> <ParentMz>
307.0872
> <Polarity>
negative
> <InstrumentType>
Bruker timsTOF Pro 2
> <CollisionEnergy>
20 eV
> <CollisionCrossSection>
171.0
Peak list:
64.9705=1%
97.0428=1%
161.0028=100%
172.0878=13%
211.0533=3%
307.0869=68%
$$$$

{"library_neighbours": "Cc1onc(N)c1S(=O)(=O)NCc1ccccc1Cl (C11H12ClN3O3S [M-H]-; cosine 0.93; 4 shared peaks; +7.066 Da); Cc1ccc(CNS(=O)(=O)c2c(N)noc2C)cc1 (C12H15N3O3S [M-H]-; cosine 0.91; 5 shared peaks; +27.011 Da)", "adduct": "[M-H]-", "neutral_mass": "308.0943", "candidate_formulas": "C13H16N4O3S (+0.5 ppm), C11H18FN2O5P (+2.4 ppm), C11H15F3N4OS (+8.5 ppm); 56 CHNOPSFCl formulas within 10 ppm", "formula": "C13H16N4O3S", "fragments": "161.0028 C4H5N2O3S-", "rdbe": "8", "groups": "secondary amine, sulfonamide, benzene ring", "smiles": "Cc1onc(N)c1S(=O)(=O)NCc1ccc2c(c1)CNC2", "name": "3-amino-N-[(2,3-dihydro-1H-isoindol-5-yl)methyl]-5-methyl-1,2-oxazole-4-sulfonamide"}
